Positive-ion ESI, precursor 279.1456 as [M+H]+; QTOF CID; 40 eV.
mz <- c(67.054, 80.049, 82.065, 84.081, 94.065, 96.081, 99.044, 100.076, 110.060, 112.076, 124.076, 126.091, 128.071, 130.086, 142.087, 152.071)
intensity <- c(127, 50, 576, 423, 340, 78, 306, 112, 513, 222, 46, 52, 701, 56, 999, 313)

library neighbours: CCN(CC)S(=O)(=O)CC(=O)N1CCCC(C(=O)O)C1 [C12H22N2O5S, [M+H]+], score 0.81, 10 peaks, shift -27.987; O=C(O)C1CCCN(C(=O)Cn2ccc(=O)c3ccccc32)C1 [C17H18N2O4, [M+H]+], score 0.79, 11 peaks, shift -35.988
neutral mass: 278.1379
candidate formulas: C13H18N4O3 (+1.6 ppm), C11H20F2N4S (+2.3 ppm), C13H21ClF2N2 (+7.9 ppm); 12 CHNOPSFCl formulas within 10 ppm
formula: C13H18N4O3
diagnostic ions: 84.081 = tetrahydropyridinium (piperidine type)
smiles: O=C(O)C1CCCN(C(=O)Cn2cc(C3CC3)nn2)C1
